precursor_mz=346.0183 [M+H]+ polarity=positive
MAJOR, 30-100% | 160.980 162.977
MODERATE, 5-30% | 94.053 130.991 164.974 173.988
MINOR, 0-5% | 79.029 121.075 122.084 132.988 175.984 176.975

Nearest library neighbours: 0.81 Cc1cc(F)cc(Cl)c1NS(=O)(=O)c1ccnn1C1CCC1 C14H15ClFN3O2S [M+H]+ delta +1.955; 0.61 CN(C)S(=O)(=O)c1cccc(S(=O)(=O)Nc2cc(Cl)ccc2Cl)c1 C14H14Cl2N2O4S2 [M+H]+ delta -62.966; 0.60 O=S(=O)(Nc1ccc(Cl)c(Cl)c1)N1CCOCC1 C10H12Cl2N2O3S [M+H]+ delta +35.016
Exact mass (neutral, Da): 345.0106
Write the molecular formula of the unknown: C13H13Cl2N3O2S
Annotated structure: O=S(=O)(Nc1c(Cl)cccc1Cl)c1ccnn1C1CCC1
Instrument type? Bruker timsTOF Pro 2
CE: 40 eV
Collision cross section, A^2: 168.6
